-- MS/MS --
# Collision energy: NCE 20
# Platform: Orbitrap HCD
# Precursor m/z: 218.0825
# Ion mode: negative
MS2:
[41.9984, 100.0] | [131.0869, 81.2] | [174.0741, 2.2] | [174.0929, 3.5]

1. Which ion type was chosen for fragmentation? [M-H]-
2. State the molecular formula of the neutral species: C12H13NO3
3. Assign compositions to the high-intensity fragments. 174.0929 C11H12NO-, 131.0869 C10H11-, 41.9984 CNO-
4. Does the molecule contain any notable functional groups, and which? carboxylic acid, lactam, benzene ring
5. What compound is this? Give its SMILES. c1ccc(C2(C(=O)O)CCC(=O)NC2)cc1
6. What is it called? 6-oxo-3-phenylpiperidine-3-carboxylic acid
